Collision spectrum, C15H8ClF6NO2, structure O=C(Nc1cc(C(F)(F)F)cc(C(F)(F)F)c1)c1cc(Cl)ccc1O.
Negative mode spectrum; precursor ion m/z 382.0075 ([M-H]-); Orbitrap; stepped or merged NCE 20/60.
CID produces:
{"MZ": [126.9952, 228.0249, 382.0058],
 "int": [9.1, 100.0, 94.3]}
